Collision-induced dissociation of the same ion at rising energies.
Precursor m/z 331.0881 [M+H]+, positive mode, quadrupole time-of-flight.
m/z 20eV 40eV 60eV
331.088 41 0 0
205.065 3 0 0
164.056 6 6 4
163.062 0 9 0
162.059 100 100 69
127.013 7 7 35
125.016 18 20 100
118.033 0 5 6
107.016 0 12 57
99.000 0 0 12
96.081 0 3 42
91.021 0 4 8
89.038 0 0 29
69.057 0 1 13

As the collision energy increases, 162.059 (C6H12NO2S+) gives way to 125.016 (C7H6Cl+) as the dominant ion.
FORMULA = C14H19ClN2O3S
NAME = N-[(4-chlorophenyl)methyl]-2-(1,1-dioxo-1lambda6,4-thiazepan-4-yl)acetamide
SMILES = O=C(CN1CCCS(=O)(=O)CC1)NCc1ccc(Cl)cc1
